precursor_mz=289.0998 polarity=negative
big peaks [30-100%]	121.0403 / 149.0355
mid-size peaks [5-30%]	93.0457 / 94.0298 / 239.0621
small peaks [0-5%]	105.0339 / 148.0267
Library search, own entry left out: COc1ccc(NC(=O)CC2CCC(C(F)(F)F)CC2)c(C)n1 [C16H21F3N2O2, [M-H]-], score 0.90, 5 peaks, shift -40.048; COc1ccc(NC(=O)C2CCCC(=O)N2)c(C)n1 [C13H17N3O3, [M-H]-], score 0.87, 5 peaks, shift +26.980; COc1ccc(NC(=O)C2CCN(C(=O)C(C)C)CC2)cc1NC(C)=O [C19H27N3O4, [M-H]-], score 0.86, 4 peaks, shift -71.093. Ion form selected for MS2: [M-H]-. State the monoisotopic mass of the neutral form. 290.1067. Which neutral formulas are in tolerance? C15H15FN2O3 (+1.4 ppm), C12H22ClF3S (-4.2 ppm), C13H20FO4P (-4.3 ppm), C10H15F5N2O2 (+5.9 ppm), C15H18ClF3 (+7.5 ppm); 41 CHNOPSFCl formulas within 10 ppm. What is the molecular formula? C15H15FN2O3. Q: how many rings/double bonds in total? 9. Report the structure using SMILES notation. COc1ccc(NC(=O)c2ccc(CO)c(F)c2)c(C)n1. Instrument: Bruker timsTOF Pro 2. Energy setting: 60 eV. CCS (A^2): 169.6.
